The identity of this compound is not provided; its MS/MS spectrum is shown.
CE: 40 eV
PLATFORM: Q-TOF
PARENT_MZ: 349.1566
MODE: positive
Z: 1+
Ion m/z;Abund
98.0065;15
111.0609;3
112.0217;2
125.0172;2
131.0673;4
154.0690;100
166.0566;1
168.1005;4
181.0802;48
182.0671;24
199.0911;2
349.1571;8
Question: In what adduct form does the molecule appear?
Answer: [M+H]+
Question: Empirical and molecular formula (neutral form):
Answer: C16H23F3N2OS
Question: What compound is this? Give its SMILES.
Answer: CC(C)(C)c1nc(CC(=O)NC2CCC(C(F)(F)F)CC2)cs1
